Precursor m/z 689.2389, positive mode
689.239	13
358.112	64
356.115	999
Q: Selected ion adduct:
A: [2M+Na]+
Q: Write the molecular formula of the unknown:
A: C17H20ClN3O2
Q: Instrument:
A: Bruker timsTOF Pro 2
Q: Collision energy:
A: 20/40/60 eV combined
Q: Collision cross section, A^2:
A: 266.1
